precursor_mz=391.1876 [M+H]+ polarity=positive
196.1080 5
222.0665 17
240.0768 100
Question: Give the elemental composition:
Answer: C21H22N6O2
Question: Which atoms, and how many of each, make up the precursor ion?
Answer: C21H23N6O2+
Question: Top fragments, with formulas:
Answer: 222.0665 C13H8N3O+, 196.1080 C9H14N3O2+
Question: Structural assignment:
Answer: O=C(c1cnn2c(-c3ccccc3)ccnc12)N1CCC(N2CCNC2=O)CC1
Question: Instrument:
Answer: Orbitrap ID-X
Question: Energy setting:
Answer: 30% (normalized)
